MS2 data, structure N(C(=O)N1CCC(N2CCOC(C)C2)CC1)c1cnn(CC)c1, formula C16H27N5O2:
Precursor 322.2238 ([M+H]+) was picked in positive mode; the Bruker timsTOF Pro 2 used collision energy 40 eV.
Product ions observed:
183.114 100 C9H15N2O2+
84.082 55 C5H10N+
140.108 52 C8H14NO+
138.067 39 C6H8N3O+
112.076 8 C6H10NO+
102.092 7 C5H12NO+
211.145 6 C11H19N2O2+
110.035 6 C4H4N3O+
Ion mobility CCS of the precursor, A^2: 175.9
